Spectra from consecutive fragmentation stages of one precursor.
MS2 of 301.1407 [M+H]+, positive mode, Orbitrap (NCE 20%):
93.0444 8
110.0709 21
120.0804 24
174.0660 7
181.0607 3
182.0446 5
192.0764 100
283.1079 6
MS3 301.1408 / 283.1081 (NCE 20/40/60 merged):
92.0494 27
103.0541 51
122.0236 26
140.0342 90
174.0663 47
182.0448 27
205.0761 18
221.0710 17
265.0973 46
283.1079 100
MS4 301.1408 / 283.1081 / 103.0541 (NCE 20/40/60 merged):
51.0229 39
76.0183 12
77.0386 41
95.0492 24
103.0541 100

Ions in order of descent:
C14H17N6O2+, minus H4N gives C14H13N5O2+
Formula	C14H16N6O2
Smiles	O=C(CCC(=O)NN=Cc1ccc[nH]1)NN=Cc1ccc[nH]1
